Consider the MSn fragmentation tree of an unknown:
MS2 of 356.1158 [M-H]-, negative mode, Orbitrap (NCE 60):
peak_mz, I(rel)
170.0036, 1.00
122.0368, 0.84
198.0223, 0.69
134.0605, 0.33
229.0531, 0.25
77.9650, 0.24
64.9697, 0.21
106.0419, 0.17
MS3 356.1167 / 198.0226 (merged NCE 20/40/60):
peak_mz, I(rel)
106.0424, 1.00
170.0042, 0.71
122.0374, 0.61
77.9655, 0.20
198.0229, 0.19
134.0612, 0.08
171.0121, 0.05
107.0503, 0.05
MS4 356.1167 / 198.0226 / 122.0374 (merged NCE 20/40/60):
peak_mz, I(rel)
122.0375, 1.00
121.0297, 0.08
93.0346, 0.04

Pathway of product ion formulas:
C16H22NO6S-, minus C8H14O3 gives C8H8NO3S-
- Neutral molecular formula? C16H23NO6S
- Best-matching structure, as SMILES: COCCOc1ccc(S(=O)(=O)N2CCCC(C(=O)O)C2)cc1C
